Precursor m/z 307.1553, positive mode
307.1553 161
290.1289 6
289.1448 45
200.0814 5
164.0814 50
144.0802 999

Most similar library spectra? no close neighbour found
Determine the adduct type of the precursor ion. [M+H]+
Which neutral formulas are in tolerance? C18H18N4O (-0.1 ppm), C8H16F2N10O (+1.2 ppm), C18H26S2 (+1.4 ppm), C15H27FOS2 (-2.3 ppm), C7H21ClF2N8O (-4.8 ppm); 15 CHNOPSFCl formulas within 5 ppm
Which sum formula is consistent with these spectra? C18H18N4O
Assigned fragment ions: 289.1448 C18H17N4+, 164.0814 C8H10N3O+, 144.0802 C10H10N+
What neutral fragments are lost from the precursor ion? H2O (water) to 289.1448
Detected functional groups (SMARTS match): amide, benzene ring, indole, pyrimidine
What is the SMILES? c12ccccc1c(CCNC(=O)c1cc(C3CC3)ncn1)c[nH]2
Instrument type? Orbitrap ID-X
CE: NCE 20%
